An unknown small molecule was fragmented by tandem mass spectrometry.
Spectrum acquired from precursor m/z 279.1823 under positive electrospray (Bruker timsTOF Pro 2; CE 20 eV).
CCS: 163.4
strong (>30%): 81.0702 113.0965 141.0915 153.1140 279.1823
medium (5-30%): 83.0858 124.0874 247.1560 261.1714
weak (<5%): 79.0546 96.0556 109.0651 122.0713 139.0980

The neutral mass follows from [M+H]+ as 279.1823 - 1.0073 = 278.1750 Da.
8 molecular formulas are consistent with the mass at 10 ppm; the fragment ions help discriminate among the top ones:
C11H23FN4O3 -1.4 ppm, 80%
C14H22N4O2 +2.7 ppm, 100%
C12H27N2O3P -3.3 ppm, 98%
C9H23ClN8 +5.8 ppm, 43%
C11H26N4O2S -9.4 ppm, 72%
Top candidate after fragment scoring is C14H22N4O2 at +2.7 ppm with RDBE 6.
Assign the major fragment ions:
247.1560 C13H19N4O+, loss of methanol (CH4O)
153.1140 C7H13N4+, loss of C7H10O2
141.0915 C8H13O2+, loss of C6H10N4
124.0874 C6H10N3+, loss of C8H13NO2
113.0965 C7H13O+, loss of C7H10N4O
83.0858 C6H11+, loss of C8H12N4O2
81.0702 C6H9+, loss of C8H14N4O2
Each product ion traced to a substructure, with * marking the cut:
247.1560 *CCC1(C(=O)NCc2nncn2C2CC2)CCC1
141.0915 *C(=O)C1(CCOC)CCC1
124.0874 *Cc1nncn1C1CC1
113.0965 *C1(CCOC)CCC1
Taken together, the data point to N-[(4-cyclopropyl-4H-1,2,4-triazol-3-yl)methyl]-1-(2-methoxyethyl)cyclobutane-1-carboxamide (C14H22N4O2; COCCC1(C(=O)NCc2nncn2C2CC2)CCC1).
